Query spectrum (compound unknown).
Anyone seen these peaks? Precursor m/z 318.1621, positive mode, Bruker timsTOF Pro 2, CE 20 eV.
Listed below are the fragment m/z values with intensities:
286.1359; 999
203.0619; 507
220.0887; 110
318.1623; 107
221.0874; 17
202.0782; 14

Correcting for [M+H]+, the parent compound comes out at 318.1621 - 1.0073 = 317.1548 Da.
Candidates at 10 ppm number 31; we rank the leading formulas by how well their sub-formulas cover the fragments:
C18H24NO2P +1.1 ppm, 99%
C17H20FN3O2 +2.7 ppm, 99%
C20H19N3O +6.3 ppm, 99%
C17H20FN3O2 and C20H19N3O tie on the fragments. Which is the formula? C17H20FN3O2 (+2.7 ppm, RDBE 9).
Given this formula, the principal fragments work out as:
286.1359 C16H17FN3O+, loss of methanol (CH4O)
220.0887 C11H11FN3O+, loss of C6H10O
203.0619 C11H8FN2O+, loss of C6H13NO
Fragmentation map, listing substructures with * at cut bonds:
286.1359 *C1CCCC1NC(=O)c1cc(-c2ccc(F)cc2)n(C)n1
220.0887 *NC(=O)c1cc(-c2ccc(F)cc2)n(C)n1
203.0619 *C(=O)c1cc(-c2ccc(F)cc2)n(C)n1
Candidate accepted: COC1CCCC1NC(=O)c1cc(-c2ccc(F)cc2)n(C)n1, C17H20FN3O2.
